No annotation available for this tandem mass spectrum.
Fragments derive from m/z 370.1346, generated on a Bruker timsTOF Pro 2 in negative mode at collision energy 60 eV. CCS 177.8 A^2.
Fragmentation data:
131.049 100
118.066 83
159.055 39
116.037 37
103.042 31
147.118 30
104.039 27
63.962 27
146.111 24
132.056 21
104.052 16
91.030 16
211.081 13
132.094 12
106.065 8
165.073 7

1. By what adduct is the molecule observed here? [M-H]-
2. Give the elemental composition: C18H21N5O2S
3. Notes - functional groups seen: aniline nitrogen, sulfonamide, benzene ring
4. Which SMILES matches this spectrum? Cc1c(C)c(C)c(S(=O)(=O)Nc2cccc(-c3nnn[nH]3)c2)c(C)c1C
